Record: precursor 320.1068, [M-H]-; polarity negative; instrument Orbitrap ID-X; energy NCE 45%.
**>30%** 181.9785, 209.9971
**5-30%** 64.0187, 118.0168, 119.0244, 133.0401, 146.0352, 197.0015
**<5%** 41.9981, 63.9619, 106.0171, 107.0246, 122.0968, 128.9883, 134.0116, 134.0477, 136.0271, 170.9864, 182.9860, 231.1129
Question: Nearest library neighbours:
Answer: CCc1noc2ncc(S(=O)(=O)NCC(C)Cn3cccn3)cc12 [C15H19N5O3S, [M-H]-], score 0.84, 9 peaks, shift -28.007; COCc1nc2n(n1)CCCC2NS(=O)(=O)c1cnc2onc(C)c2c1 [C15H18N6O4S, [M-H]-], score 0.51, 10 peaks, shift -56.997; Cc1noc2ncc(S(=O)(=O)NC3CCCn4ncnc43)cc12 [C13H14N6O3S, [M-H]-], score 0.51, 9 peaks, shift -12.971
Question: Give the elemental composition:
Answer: C15H19N3O3S
Question: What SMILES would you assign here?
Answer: Cc1noc2ncc(S(=O)(=O)NCCC3=CCCCC3)cc12
